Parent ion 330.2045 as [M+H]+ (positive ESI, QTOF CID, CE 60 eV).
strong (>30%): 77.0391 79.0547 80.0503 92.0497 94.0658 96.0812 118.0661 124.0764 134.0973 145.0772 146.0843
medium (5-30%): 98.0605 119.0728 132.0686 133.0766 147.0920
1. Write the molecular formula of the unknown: C16H23N7O
2. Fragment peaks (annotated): 146.0843 C9H10N2+; 134.0973 C9H12N+; 92.0497 C6H6N+
3. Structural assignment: CC1CC(CNC(=O)CC2CCC2)CN1c1ccc2nnnn2n1
4. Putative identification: 2-cyclobutyl-N-[(5-methyl-1-{[1,2,3,4]tetrazolo[1,5-b]pyridazin-6-yl}pyrrolidin-3-yl)methyl]acetamide
